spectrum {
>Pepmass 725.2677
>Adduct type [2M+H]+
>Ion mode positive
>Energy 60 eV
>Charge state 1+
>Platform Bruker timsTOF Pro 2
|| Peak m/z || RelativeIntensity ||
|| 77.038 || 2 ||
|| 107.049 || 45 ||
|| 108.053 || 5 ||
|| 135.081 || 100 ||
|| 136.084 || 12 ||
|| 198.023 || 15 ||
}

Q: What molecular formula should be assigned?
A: C18H22N2O4S
Q: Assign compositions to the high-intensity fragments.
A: 198.023 C8H8NO3S+; 135.081 C9H11O+; 107.049 C7H7O+
Q: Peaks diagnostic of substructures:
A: 107.049 = hydroxybenzyl
Q: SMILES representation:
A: CCOc1ccc(CN(C)C(=O)c2cccc(S(=O)(=O)NC)c2)cc1
